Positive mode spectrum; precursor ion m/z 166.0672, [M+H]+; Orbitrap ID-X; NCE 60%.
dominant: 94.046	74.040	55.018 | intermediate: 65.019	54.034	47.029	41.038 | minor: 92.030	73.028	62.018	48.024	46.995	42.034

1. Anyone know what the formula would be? C6H9F2NO2
2. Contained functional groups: carboxylic acid; tertiary amine
3. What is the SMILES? O=C(O)C1CN(CC(F)F)C1
